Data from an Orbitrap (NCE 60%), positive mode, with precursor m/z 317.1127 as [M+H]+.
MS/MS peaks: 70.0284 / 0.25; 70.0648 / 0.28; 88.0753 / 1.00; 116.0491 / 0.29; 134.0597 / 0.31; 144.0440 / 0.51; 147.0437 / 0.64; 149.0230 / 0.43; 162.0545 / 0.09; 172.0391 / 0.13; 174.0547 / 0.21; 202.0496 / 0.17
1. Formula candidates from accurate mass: C16H16N2O5 (-1.6 ppm), C9H19ClF2N6S (+1.8 ppm), C17H20N2S2 (-4.3 ppm); 28 CHNOPSFCl formulas within 5 ppm
2. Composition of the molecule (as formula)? C16H16N2O5
3. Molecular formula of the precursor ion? C16H17N2O5+
4. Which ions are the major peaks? 202.0496 C11H8NO3+; 174.0547 C10H8NO2+; 172.0391 C10H6NO2+; 144.0440 C9H6NO+; 116.0491 C8H6N+; 88.0753 C4H10NO+; 70.0648 C4H8N+; 70.0284 C3H4NO+
5. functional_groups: amide, benzene ring, morpholine
6. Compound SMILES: O=C(Cc1cc(-c2ccc3c(c2)OCO3)on1)N1CCOCC1
